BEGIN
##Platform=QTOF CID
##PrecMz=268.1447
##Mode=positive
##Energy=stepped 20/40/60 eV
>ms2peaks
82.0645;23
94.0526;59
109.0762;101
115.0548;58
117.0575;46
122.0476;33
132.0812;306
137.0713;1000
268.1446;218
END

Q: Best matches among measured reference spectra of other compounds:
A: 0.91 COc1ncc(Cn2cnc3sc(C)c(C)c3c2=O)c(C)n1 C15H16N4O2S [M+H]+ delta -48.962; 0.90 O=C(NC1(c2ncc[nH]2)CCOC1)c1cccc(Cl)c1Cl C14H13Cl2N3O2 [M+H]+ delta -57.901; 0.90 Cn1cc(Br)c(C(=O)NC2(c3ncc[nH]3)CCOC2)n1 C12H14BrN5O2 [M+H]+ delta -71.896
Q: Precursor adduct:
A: [M+H-NH3]+
Q: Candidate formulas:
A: C16H20N4O (+0.9 ppm), C8H24N6O3S (+3.2 ppm), C10H22F2N4O3 (-7.1 ppm); 17 CHNOPSFCl formulas within 10 ppm
Q: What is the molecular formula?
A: C16H20N4O
Q: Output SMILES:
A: CC(C)c1nc(C(=O)NC2Cc3ccccc3C2N)c[nH]1
